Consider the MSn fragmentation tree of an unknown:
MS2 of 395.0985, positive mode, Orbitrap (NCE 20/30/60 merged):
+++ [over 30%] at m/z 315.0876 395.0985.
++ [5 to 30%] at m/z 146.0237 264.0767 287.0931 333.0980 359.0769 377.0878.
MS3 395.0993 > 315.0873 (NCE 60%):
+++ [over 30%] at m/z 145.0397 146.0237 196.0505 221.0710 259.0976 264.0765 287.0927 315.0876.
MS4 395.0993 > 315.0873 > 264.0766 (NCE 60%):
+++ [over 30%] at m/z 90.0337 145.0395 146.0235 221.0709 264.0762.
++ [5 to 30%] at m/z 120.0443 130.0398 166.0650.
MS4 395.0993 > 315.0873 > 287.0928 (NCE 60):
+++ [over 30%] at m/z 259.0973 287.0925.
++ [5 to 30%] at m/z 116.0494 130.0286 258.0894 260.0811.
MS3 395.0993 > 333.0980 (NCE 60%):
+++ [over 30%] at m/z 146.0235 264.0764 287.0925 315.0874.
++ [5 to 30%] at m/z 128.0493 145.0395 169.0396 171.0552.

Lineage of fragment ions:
C19H15N4O6+ -(CH4O4)-> C18H11N4O2+ -(C3HN)-> C15H10N3O2+
C19H15N4O6+ -(CH4O4)-> C18H11N4O2+ -(CO)-> C17H11N4O+
C19H15N4O6+ -(CH2O3)-> C18H13N4O3+
Fragmented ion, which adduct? [M+H]+
Molecular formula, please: C19H14N4O6
Suggested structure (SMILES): O=C(O)c1cc(Nc2ccccc2C(=O)O)nc(Nc2ccccc2C(=O)O)n1
